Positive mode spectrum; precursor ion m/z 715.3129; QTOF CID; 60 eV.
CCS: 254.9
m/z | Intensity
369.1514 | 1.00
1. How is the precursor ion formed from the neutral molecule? [2M+Na]+
2. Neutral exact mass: 346.1617
3. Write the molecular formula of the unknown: C15H21F3N4O2
